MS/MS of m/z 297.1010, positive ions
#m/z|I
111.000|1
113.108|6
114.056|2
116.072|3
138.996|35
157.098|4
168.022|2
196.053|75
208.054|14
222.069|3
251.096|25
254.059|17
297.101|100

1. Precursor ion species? [M+H]+
2. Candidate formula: C14H17ClN2O3
3. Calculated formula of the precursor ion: C14H18ClN2O3+
4. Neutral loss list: CH2O2 (formic acid (or H2O + CO)) to 251.096
5. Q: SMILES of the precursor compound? O=C(O)CN1CCCN(C(=O)c2cccc(Cl)c2)CC1
6. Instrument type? Bruker timsTOF Pro 2
7. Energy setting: 20 eV
8. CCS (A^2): 168.7
